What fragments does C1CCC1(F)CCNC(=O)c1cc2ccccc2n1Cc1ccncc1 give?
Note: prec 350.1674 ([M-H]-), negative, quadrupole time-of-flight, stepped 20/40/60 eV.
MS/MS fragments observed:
below 5%: 180.0814 | 5-30%: 330.1630 / 205.0771 / 128.0506 / 78.0352 | above 30% of base peak: 350.1683 / 207.0932
Collision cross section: 188.3
